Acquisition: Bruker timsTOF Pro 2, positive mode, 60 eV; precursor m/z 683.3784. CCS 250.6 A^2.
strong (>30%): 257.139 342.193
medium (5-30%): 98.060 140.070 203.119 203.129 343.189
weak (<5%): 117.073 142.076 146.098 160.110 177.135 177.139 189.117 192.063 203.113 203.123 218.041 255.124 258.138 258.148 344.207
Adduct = [2M+H]+
Formula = C18H23N5O2
Groups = lactam, pyridine, piperidine
Name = 1-(2-{3-[6-(piperidin-1-yl)pyridin-3-yl]-1,2,4-oxadiazol-5-yl}ethyl)pyrrolidin-2-one
Smiles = O=C1CCCN1CCc1nc(-c2ccc(N3CCCCC3)nc2)no1
